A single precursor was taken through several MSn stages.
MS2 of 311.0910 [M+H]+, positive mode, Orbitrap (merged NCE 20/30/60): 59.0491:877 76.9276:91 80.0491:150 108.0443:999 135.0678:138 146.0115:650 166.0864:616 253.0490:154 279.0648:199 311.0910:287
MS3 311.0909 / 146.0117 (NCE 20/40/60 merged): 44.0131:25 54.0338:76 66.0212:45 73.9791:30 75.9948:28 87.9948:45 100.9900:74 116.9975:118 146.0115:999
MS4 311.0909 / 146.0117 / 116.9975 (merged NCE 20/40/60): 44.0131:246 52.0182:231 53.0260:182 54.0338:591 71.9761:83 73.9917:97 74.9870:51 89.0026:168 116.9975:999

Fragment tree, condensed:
C13H16ClN4O3+, minus C9H11NO2 gives C4H5ClN3O+, minus HN2 gives C4H4ClNO+
Formula	C13H15ClN4O3
Smiles	COCCOc1ccc(CNc2cn[nH]c(=O)c2Cl)cn1
